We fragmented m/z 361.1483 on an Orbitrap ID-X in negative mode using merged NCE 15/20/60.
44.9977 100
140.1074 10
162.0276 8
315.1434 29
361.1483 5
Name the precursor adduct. [M+HCOO]-. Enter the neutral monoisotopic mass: 316.1511. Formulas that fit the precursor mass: C13H23F3O5 (+1.1 ppm), C19H24O2S (+1.3 ppm), C11H20N6O5 (+1.8 ppm), C14H19F3N4O (-3.2 ppm), C10H25ClN4O5 (-4.0 ppm); 18 CHNOPSFCl formulas within 5 ppm. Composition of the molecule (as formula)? C14H19F3N4O. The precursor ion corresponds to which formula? C15H20F3N4O3-. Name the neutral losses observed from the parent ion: CH2O2 (formic acid from the adduct) to 315.1434. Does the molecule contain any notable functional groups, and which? amide, pyrrolidine, pyrimidine, trifluoromethyl. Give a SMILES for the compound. CC(C)(C)NC(=O)C1CCN(c2cc(C(F)(F)F)ncn2)C1.
